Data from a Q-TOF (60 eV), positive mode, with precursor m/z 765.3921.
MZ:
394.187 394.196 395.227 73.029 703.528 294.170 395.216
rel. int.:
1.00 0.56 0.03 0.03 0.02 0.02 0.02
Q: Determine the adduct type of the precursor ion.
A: [2M+Na]+
Q: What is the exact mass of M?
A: 371.2009
Q: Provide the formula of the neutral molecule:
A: C21H26FN3O2
Q: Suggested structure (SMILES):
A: Cc1noc(C2CCN(C(=O)C3(c4cccc(F)c4)CCCCC3)CC2)n1
